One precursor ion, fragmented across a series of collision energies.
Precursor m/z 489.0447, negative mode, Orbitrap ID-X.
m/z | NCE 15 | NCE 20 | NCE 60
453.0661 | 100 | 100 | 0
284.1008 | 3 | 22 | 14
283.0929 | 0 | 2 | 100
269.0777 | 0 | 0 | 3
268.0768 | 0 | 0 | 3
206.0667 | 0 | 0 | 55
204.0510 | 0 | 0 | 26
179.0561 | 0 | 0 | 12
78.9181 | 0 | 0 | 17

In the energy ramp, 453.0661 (C20H18BrN6O2-) starts as the base peak and 283.0929 (C13H11N6O2-) ends as it.
{"adduct": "[M+Cl]-", "fragments": "453.0661 C20H18BrN6O2-, 284.1008 C13H12N6O2-, 283.0929 C13H11N6O2-, 206.0667 C8H8N5O2-, 204.0510 C8H6N5O2-, 179.0561 C7H7N4O2-, 78.9181 Br-", "formula": "C20H19BrN6O2", "class": "Organoheterocyclic compounds > Imidazopyrimidines > Purines and purine derivatives", "name": "7-[(3-bromophenyl)methyl]-1,3-dimethyl-8-(3-pyridinylmethylamino)purine-2,6-dione", "smiles": "Cn1c(=O)c2c(nc(NCc3cccnc3)n2Cc2cccc(Br)c2)n(C)c1=O"}
